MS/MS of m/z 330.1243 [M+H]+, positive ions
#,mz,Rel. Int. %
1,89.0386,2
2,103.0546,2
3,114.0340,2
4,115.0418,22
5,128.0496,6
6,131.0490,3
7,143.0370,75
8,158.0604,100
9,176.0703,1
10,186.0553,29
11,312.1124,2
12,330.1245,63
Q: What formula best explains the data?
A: C20H15N3O2
Q: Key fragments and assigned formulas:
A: 186.0553 C11H8NO2+; 158.0604 C10H8NO+; 143.0370 C9H5NO+; 128.0496 C9H6N+; 115.0418 C8H5N+
Q: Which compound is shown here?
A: 1-methoxy-N-(quinolin-2-yl)isoquinoline-3-carboxamide
Q: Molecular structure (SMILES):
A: COc1nc(C(=O)Nc2ccc3ccccc3n2)cc2ccccc12
Q: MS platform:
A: Bruker timsTOF Pro 2
Q: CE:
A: stepped 20/40/60 eV
Q: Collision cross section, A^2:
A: 175.8
